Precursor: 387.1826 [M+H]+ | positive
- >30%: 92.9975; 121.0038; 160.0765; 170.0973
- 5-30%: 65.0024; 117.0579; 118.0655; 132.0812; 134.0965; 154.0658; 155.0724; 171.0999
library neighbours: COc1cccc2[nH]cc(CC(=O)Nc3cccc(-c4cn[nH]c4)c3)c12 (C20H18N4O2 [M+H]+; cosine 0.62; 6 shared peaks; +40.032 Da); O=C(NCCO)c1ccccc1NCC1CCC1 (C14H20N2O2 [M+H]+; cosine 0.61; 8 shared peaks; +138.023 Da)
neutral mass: 386.1743
candidate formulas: C8H23F5N10S (+1.3 ppm), C23H22N4O2 (+2.7 ppm), C15H32ClN2O5P (+4.1 ppm), C14H25F3N4O5 (-6.2 ppm), C20H23F5N2 (-7.3 ppm); 91 CHNOPSFCl formulas within 10 ppm
formula: C23H22N4O2
fragments: 160.0765 C10H10NO+, 134.0965 C9H12N+, 132.0812 C9H10N+, 121.0038 C5HN2O2+, 118.0655 C8H8N+, 117.0579 C8H7N+, 65.0024 C4HO+
smiles: CC1Cc2ccccc2N1C(=O)c1cc(C(=O)N2c3ccccc3CC2C)[nH]n1
instrument: Bruker timsTOF Pro 2
collision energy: 60 eV
ccs: 195.2
